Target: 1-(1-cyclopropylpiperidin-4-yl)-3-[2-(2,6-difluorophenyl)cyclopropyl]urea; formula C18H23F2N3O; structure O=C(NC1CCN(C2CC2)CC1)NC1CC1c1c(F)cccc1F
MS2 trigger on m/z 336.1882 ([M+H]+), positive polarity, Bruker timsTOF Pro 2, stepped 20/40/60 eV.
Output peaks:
m/z	intensity	Annotation
336.1893	1.000	C18H24F2N3O+
124.1125	0.551	C8H14N+
167.1184	0.222	C9H15N2O+
141.1391	0.220	C8H17N2+
170.0776	0.090	C9H10F2N+
96.0812	0.074	C6H10N+
127.0357	0.068	C7H5F2+
70.0655	0.059	C4H8N+
153.0514	0.052	C9H7F2+
133.0448	0.042	C9H6F+
122.0967	0.036	C8H12N+
82.0651	0.035	C5H8N+
72.0813	0.030	C4H10N+
84.0815	0.024	C5H10N+
CCS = 178.4
